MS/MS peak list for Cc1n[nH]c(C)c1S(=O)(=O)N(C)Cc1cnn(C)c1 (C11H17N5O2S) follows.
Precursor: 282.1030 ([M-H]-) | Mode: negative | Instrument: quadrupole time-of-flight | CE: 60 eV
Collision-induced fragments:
158.016[3],110.050[10],110.046[3],95.062[14],94.054[100]
